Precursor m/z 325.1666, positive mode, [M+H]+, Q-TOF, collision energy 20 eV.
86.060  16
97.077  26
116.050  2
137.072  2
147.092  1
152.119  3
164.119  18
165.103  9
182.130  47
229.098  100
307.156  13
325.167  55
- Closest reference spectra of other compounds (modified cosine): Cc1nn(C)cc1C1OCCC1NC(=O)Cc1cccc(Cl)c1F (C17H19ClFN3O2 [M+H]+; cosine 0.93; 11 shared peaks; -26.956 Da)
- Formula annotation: C18H20N4O2
- Elucidated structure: C1(c2cnn(C)c2C)OCCC1NC(=O)Cc1ccc(C#N)cc1
